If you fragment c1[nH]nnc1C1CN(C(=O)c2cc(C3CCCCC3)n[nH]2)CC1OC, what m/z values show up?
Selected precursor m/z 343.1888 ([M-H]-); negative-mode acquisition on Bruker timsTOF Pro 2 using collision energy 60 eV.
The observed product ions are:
m/z 80.050: 8, m/z 93.046: 5, m/z 107.049: 9, m/z 107.061: 12, m/z 108.056: 47, m/z 135.068: 100, m/z 149.108: 50, m/z 167.094: 53
CCS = 192.1
